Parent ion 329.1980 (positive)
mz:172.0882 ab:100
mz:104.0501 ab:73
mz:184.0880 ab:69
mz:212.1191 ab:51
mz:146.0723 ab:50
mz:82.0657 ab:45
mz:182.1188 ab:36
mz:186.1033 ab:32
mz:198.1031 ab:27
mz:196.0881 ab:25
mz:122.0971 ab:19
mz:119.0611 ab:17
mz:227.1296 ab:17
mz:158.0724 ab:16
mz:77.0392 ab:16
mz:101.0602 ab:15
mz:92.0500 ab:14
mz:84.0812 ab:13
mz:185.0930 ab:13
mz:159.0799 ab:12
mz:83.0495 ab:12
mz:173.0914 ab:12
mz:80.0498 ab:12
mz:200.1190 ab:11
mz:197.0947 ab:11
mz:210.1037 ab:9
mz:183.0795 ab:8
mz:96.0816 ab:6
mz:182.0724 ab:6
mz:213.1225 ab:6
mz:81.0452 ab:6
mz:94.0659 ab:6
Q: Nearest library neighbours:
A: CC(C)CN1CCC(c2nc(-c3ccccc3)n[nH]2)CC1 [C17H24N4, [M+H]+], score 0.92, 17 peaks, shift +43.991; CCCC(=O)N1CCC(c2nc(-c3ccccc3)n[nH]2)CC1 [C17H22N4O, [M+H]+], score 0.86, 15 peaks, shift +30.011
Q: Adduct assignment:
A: [M+H]+
Q: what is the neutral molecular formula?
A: C18H24N4O2
Q: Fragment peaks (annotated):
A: 212.1191 C13H14N3+, 184.0880 C11H10N3+, 172.0882 C10H10N3+, 146.0723 C8H8N3+, 82.0657 C5H8N+
Q: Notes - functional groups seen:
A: carboxylic acid; tertiary amine; benzene ring; piperidine
Q: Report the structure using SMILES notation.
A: O=C(O)CCCCN1CCC(c2nc(-c3ccccc3)n[nH]2)CC1
Q: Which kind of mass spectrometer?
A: Bruker timsTOF Pro 2
Q: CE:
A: 60 eV
Q: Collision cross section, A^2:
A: 179.7
